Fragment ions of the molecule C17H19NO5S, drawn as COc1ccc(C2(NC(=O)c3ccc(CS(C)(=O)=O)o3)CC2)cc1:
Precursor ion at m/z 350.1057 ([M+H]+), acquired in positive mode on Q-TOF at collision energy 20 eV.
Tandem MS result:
271.121[999] [C16H17NO3+]
350.106[506] [C17H20NO5S+]
147.081[503] [C10H11O+]
187.007[493] [C7H7O4S+]
165.092[487]
228.115[114]
242.118[92] [C15H16NO2+]
187.077[67]
108.021[59] [C6H4O2+]
109.065[32] [C7H9O+]
186.022[27] [C7H8NO3S+]
91.055[22] [C7H7+]
